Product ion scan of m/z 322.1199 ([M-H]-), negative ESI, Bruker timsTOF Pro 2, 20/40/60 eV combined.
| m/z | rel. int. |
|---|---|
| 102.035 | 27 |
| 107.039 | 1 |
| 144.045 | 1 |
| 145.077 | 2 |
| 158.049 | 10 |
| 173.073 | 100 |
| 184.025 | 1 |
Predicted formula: C18H17N3O3. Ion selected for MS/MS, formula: C18H16N3O3-. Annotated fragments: 173.073 C10H9N2O-, 158.049 C9H6N2O-, 102.035 C7H4N-. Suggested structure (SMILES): COc1ccc(NC(=O)Cc2nn(C)c(=O)c3ccccc23)cc1.
